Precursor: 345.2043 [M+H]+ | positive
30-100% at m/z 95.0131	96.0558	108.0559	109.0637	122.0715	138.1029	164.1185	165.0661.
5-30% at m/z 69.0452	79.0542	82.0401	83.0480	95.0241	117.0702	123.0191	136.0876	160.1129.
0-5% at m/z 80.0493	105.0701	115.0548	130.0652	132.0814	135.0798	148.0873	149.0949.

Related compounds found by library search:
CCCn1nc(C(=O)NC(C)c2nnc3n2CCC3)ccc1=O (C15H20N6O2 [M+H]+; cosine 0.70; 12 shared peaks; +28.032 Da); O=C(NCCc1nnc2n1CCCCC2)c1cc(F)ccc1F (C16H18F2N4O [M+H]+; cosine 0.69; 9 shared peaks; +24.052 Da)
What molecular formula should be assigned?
C17H24N6O2
Give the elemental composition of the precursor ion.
C17H25N6O2+
Major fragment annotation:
164.1185 C9H14N3+, 138.1029 C7H12N3+, 122.0715 C6H8N3+, 108.0559 C5H6N3+, 96.0558 C4H6N3+
Output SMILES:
c1(C(=O)NC(C)c2nnc3n2CCCCC3)ccc(=O)n(CCC)n1
MS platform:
Bruker timsTOF Pro 2
Which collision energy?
60 eV
Collision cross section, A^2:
190.4
